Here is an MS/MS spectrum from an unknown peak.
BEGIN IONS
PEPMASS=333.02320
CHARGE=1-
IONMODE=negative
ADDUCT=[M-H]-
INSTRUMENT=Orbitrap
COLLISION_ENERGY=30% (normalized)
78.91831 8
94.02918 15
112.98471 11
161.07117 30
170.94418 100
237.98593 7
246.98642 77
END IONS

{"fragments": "170.94418 C6H4BrO-, 161.07117 C9H9N2O-, 78.91831 Br-", "formula": "C15H15BrN2O2", "rdbe": "9", "smiles": "CC(C)(Oc1ccc(Br)cc1)C(=O)Nc1cccnc1"}
